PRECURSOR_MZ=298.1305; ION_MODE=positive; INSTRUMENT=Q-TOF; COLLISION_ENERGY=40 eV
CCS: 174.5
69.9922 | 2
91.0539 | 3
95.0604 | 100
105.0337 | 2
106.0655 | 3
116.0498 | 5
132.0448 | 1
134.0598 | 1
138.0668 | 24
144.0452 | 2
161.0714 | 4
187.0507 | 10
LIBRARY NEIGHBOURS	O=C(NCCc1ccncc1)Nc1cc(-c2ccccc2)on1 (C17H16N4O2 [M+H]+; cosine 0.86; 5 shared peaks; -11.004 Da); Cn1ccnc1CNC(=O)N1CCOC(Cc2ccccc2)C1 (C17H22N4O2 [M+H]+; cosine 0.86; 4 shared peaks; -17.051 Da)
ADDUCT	[M+H]+
NEUTRAL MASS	297.1226
FORMULA	C15H15N5O2
SMILES	Cn1ccnc1CNC(=O)Nc1cc(-c2ccccc2)on1
